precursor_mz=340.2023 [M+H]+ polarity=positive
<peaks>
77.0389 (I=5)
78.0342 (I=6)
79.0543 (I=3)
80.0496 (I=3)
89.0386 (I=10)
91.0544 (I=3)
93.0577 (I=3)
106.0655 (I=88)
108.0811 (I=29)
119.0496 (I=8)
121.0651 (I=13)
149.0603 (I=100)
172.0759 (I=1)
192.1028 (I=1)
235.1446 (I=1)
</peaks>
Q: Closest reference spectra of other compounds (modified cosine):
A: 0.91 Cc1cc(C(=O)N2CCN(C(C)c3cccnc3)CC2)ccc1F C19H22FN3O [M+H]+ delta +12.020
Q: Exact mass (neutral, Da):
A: 339.1947
Q: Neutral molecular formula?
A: C20H25N3O2
Q: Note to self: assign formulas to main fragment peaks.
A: 149.0603 C9H9O2+, 108.0811 C7H10N+, 106.0655 C7H8N+
Q: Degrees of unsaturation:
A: 10
Q: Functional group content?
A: amide; methoxy; tertiary amine; benzene ring; pyridine; piperazine
Q: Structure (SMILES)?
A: COCc1cccc(C(=O)N2CCN(C(C)c3cccnc3)CC2)c1
Q: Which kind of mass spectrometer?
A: Bruker timsTOF Pro 2
Q: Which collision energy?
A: 40 eV
Q: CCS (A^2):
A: 175.0
